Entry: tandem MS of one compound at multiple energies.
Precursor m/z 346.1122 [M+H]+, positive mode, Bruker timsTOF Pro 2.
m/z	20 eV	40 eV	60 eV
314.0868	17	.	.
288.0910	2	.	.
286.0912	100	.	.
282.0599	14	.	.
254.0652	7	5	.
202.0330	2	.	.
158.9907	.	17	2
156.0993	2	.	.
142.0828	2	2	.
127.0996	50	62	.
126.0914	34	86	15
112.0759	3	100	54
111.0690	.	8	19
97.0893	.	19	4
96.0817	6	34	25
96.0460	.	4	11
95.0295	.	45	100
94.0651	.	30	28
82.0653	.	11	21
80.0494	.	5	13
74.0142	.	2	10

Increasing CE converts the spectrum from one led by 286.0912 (C13H17FNO3S+) to one led by 95.0295 (C6H4F+).
Question: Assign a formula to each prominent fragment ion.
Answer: 314.0868 C14H17FNO4S+; 286.0912 C13H17FNO3S+; 282.0599 C13H13FNO3S+; 127.0996 C7H13NO+; 126.0914 C7H12NO+; 112.0759 C6H10NO+; 111.0690 C6H9NO+; 97.0893 C6H11N+
Question: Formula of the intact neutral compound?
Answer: C15H20FNO5S
Question: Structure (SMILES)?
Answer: COCC1(C(=O)OC)CCCCN1S(=O)(=O)c1cccc(F)c1
